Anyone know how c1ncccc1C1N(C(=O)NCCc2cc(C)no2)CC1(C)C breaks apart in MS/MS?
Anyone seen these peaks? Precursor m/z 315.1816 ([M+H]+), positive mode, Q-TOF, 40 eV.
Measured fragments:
Big peaks: 110.0611,134.0976,153.0668 | Mid-size peaks: 106.0664,107.0630,189.1031 | Small peaks: 82.0301,118.0659,119.0736,131.0736,132.0816,146.0974,163.1239
CCS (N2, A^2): 170.1
